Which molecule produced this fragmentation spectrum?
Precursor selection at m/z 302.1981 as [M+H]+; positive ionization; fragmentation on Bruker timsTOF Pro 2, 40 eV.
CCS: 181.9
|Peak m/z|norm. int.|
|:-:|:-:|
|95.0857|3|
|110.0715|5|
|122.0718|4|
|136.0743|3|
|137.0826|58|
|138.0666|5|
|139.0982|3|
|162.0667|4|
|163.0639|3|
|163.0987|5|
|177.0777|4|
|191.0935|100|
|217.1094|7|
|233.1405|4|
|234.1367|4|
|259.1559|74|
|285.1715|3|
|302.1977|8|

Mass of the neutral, [M+H]+ basis: 302.1981 - 1.0073 = 301.1908 Da
Filtering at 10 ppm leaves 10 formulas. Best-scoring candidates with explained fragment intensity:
C8H25ClFN9 +0.9 ppm, 31%
C16H23N5O +1.9 ppm, 99%
C13H24FN5O2 -1.9 ppm, 56%
C16H31NS2 +3.4 ppm, 68%
C15H27NO5 +6.3 ppm, 29%
Unlike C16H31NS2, C16H23N5O can explain m/z 137.0826, namely as C6H9N4+.
The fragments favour C16H23N5O (+1.9 ppm; RDBE 8).
Interpreting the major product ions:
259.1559 C14H19N4O+, loss of C2H5N
233.1405 C12H17N4O+, loss of C4H7N
217.1094 C11H13N4O+, loss of C5H11N
191.0935 C9H11N4O+, loss of C7H13N
163.0987 C8H11N4+, loss of C8H13NO
162.0667 C8H8N3O+, loss of C8H16N2
137.0826 C6H9N4+, loss of C10H15NO
Fragments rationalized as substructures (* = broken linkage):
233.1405 *N(*)c1ncc(NC(=O)C2CC3CCCC32)cn1
163.0987 *c1cnc(N2CCNCC2)nc1
Which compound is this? N-[2-(piperazin-1-yl)pyrimidin-5-yl]bicyclo[3.2.0]heptane-6-carboxamide, C16H23N5O, SMILES O=C(Nc1cnc(N2CCNCC2)nc1)C1CC2CCCC21.
